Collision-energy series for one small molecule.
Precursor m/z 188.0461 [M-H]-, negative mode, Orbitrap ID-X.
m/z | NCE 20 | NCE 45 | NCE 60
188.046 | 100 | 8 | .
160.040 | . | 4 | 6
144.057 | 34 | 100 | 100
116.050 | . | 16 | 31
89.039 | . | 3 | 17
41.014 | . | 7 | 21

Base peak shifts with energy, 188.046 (C9H6N3O2-) first, then 144.057 (C8H6N3-) at the top of the ramp.
fragments: 144.057 C8H6N3-, 89.039 C7H5-
formula: C9H7N3O2
smiles: O=C(O)c1ccc(-c2ncn[nH]2)cc1
